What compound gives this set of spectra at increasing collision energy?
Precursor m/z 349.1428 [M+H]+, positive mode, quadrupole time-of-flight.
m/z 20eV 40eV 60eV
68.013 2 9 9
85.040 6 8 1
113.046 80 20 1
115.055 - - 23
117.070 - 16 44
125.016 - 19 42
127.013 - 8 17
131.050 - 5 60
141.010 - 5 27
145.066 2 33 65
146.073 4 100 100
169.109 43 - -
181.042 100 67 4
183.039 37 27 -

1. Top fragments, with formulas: 181.042 C10H10ClO+, 169.109 C7H13N4O+, 145.066 C10H9O+, 141.010 C7H6ClO+, 131.050 C9H7O+, 125.016 C7H6Cl+, 117.070 C9H9+, 115.055 C9H7+
2. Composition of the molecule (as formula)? C17H21ClN4O2
3. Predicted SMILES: CC(C)(C)n1cc(C(=O)NC2CCCOc3c(Cl)cccc32)nn1
4. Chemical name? 1-tert-butyl-N-(9-chloro-2,3,4,5-tetrahydro-1-benzoxepin-5-yl)-1H-1,2,3-triazole-4-carboxamide
